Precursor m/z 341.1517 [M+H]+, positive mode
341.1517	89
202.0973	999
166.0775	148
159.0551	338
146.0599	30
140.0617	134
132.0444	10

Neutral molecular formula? C17H17FN6O. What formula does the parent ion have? C17H18FN6O+. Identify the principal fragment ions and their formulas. 202.0973 C11H12N3O+; 166.0775 C8H9FN3+; 159.0551 C9H7N2O+. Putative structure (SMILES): N1(c2nc3ccccc3c(=O)n2C)CCN(c2ncc(F)cn2)CC1. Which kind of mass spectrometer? Orbitrap ID-X. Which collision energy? NCE 45.
